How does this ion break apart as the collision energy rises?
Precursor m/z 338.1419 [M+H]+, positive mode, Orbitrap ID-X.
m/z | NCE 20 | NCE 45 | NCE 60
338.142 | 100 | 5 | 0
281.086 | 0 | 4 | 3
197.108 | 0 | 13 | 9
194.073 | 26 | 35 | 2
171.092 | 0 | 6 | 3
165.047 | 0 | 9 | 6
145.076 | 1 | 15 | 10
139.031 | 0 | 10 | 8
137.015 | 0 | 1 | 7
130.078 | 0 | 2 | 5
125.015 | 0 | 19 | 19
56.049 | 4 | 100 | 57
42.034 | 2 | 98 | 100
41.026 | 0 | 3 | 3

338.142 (C20H21ClN3+) dominates at low energy and 42.034 (C2H4N+) at high energy.
Fragments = 197.108 C13H13N2+; 194.073 C11H13ClN+; 145.076 C9H9N2+; 125.015 C7H6Cl+; 56.049 C3H6N+; 42.034 C2H4N+
Formula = C20H20ClN3
Smiles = Clc1ccc(C2(c3ccc(-c4cn[nH]c4)cc3)CCNCC2)cc1
